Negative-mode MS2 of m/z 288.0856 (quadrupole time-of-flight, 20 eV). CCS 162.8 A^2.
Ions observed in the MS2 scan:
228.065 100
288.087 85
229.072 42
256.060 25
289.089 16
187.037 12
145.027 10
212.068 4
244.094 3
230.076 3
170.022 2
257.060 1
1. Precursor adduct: [M-H]-
2. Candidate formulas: C9H20ClNO7 (+0.2 ppm), C13H14F3NO3 (+1.0 ppm), C6H11F4N7O2 (+6.4 ppm), C19H12FNO (+8.9 ppm), C11H13F6NO (+9.5 ppm); 37 CHNOPSFCl formulas within 10 ppm
3. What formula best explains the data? C13H14F3NO3
4. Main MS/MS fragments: 256.060 C12H9F3NO2-; 244.094 C12H13F3NO-; 228.065 C11H9F3NO-; 212.068 C11H9F3N-; 145.027 C7H4F3-
5. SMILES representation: C(F)(F)(F)c1ccc(C(=O)NC(C)(C)C(=O)OC)cc1
